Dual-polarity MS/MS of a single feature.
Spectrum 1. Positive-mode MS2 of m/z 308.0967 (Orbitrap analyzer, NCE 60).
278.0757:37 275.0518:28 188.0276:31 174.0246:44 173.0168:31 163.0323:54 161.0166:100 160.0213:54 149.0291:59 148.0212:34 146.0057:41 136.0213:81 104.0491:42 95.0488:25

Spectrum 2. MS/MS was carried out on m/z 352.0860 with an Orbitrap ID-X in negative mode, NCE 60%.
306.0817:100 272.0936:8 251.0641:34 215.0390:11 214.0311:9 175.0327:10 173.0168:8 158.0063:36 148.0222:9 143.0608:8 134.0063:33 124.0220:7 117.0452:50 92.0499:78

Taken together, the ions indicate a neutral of 307.0894 from 308.0967 as [M+H]+, 307.0878 from 352.0860 as [M+HCOO]-.
Which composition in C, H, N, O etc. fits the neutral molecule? C16H13N5S
Assigned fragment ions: from the [M+H]+ precursor, 275.0518 C16H9N3S+, 136.0213 C7H6NS+
Compound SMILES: Nc1[nH]nc(Nc2ccccc2)c1-c1nc2ccccc2s1
